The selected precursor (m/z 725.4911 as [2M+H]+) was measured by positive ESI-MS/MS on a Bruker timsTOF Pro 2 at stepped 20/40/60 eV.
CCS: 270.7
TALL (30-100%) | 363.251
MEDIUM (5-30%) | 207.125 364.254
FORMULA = C18H30N6O2
PRECURSOR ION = C36H61N12O4+
SMILES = N1(C(=O)NC2CCc3nnc(C(C)C)n3C2)CCCN(CCC)C(=O)C1
NAME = 3-oxo-N-[3-(propan-2-yl)-5H,6H,7H,8H-[1,2,4]triazolo[4,3-a]pyridin-6-yl]-4-propyl-1,4-diazepane-1-carboxamide
